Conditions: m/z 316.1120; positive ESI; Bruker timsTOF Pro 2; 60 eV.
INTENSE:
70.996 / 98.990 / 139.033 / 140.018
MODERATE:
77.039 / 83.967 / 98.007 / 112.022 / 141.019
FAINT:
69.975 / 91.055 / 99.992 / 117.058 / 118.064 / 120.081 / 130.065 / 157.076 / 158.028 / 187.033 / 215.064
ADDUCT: [M+H]+
NEUTRAL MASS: 315.1041
FORMULA: C16H17N3O2S
SMILES: Cc1nc(C(=O)N2CCN(c3ccccc3)C(=O)C2)c(C)s1
